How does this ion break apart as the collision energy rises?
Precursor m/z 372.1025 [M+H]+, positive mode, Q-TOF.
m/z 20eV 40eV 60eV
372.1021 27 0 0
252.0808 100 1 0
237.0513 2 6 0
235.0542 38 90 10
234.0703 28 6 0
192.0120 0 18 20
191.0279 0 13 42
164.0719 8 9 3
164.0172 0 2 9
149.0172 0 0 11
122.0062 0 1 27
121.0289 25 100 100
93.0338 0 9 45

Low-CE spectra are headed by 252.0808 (C11H14N3O2S+); high-CE spectra are headed by 121.0289 (C7H5O2+).
Assign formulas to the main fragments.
252.0808 C11H14N3O2S+, 235.0542 C11H11N2O2S+, 234.0703 C11H12N3OS+, 192.0120 C9H6NO2S+, 191.0279 C9H7N2OS+, 149.0172 C7H5N2S+, 122.0062 C6H4NS+, 121.0289 C7H5O2+
What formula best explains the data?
C18H17N3O4S
What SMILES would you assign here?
Cc1oc(-c2cccs2)nc1C(=O)NCCNC(=O)c1ccc(O)cc1
